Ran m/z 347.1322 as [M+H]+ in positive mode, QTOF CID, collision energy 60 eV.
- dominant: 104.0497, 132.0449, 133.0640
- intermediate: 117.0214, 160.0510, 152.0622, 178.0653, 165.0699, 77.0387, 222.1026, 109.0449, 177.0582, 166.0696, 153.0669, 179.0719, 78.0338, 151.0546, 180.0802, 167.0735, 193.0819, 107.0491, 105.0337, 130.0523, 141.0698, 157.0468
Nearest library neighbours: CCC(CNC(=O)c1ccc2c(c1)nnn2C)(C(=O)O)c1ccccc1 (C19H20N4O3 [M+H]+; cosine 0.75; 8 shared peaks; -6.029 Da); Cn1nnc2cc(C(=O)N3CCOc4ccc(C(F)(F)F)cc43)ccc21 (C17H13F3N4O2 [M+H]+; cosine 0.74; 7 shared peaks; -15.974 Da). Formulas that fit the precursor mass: C12H28ClN2O3PS (+0.7 ppm), C21H24Cl2 (-1.7 ppm), C17H16F2N4O2 (+2.3 ppm); 79 CHNOPSFCl formulas within 10 ppm. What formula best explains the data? C17H16F2N4O2. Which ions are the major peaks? 160.0510 C8H6N3O+; 133.0640 C9H9O+; 132.0449 C8H6NO+; 104.0497 C7H6N+; 77.0387 C6H5+. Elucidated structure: c1c(C(=O)N(C)Cc2cccc(OC(F)F)c2)ccc2c1nnn2C. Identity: N-{[3-(difluoromethoxy)phenyl]methyl}-N,1-dimethyl-1H-1,2,3-benzotriazole-5-carboxamide.
